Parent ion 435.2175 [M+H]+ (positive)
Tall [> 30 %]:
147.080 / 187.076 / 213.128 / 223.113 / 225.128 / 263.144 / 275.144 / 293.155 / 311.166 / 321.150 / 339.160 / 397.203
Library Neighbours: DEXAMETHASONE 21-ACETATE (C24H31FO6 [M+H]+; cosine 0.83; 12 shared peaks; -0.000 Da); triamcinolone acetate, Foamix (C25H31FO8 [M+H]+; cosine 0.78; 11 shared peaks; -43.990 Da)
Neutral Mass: 434.2105
Candidate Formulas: C11H32FN10O3PS (+0.2 ppm), C20H30N6O3S (+0.5 ppm), C24H31FO6 (-0.6 ppm); 69 CHNOPSFCl formulas within 5 ppm
Formula: C24H31FO6
Fragments: 339.160 C18H24FO5+, 213.128 C12H18FO2+, 147.080 C10H11O+
Class: Hydroxysteroids
Name: Triamcinolone acetonide
Smiles: CC1(C)OC2CC3C4CCC5=CC(=O)C=CC5(C)C4(F)C(O)CC3(C)C2(C(=O)CO)O1
Instrument: Orbitrap ID-X
Collision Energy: NCE 20%
